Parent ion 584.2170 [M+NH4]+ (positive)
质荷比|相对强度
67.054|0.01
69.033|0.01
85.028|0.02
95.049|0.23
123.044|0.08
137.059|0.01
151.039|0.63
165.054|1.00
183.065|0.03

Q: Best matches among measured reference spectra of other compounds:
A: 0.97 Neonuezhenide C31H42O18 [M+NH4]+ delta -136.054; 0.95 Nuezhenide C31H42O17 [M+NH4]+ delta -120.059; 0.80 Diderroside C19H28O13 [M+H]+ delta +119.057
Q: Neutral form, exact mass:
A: 566.1847
Q: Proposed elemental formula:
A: C23H34O16
Q: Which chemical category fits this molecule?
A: Prenol lipids / Terpene glycosides
Q: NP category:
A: Terpenoids > Monoterpenoids > Secoiridoid monoterpenoids
Q: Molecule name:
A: Methyl glucooleoside
Q: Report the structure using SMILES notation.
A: CC=C1C(OC2OC(CO)C(O)C(O)C2O)OC=C(C(=O)OC)C1CC(=O)OC1OC(CO)C(O)C(O)C1O
Q: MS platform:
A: Orbitrap ID-X
Q: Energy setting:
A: NCE 60%
